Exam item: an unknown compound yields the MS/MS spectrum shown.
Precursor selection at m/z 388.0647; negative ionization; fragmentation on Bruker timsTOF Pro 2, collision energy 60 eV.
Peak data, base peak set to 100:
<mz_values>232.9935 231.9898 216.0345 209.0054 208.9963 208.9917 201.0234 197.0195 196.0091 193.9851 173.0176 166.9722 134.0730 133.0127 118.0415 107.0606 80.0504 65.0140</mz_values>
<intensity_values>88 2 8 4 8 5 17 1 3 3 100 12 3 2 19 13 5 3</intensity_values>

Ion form [M-H]-; neutral M computed as 388.0647 + 1.0073 = 389.0720.
Formula: C17H16ClN5O2S, +1.7 ppm, RDBE 12 (one of 169 candidates at 10 ppm).
Annotated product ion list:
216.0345 C9H6N5S-, loss of C8H9ClO2
208.9963 C9H6ClN2S-, loss of C8H9N3O2
193.9851 C9H5ClNS-, loss of C8H10N4O2
173.0176 C9H5N2S-, loss of C8H10ClN3O2
118.0415 C6H4N3-, loss of C11H11ClN2O2S
107.0606 C6H7N2-, loss of C11H8ClN3O2S
Interpreted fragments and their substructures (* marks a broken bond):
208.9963 *Nc1nc(-c2ccccc2Cl)cs1
193.9851 *c1nc(-c2ccccc2Cl)cs1
173.0176 *Nc1nc(-c2ccccc2*)cs1
Identified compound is N-[4-(2-chlorophenyl)-1,3-thiazol-2-yl]-1-[(3-methyloxetan-3-yl)methyl]-1H-1,2,3-triazole-4-carboxamide; C17H16ClN5O2S; CC1(Cn2cc(C(=O)Nc3nc(-c4ccccc4Cl)cs3)nn2)COC1
